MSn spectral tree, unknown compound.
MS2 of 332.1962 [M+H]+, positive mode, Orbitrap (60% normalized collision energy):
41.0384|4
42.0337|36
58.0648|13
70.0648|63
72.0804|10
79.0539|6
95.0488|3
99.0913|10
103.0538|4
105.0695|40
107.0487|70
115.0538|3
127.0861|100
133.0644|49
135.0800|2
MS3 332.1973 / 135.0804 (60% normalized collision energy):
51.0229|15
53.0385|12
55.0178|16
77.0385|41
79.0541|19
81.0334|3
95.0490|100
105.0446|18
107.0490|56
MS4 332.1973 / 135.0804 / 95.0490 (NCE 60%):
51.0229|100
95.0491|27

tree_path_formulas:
C18H26N3O3+, minus C9H15N3O2 gives C9H11O+, minus C3H4 gives C6H7O+
formula	C18H25N3O3
smiles	CCOc1ccc(C2CC2NC(=O)N2CC(=O)N(C)C(C)C2)cc1
